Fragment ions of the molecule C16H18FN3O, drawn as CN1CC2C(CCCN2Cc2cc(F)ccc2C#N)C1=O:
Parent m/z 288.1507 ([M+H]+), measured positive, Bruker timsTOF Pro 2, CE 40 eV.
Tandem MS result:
83.072: 13 "C5H9N+"
96.045: 31 "C5H6NO+"
97.052: 16 "C5H7NO+"
110.060: 100 "C6H8NO+"
134.041: 89 "C8H5FN+"
136.056: 29 "C8H7FN+"
137.107: 11 "C8H13N2+"
138.092: 51 "C8H12NO+"
163.067: 16 "C9H8FN2+"
217.114: 11 "C13H14FN2+"
CCS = 162.7
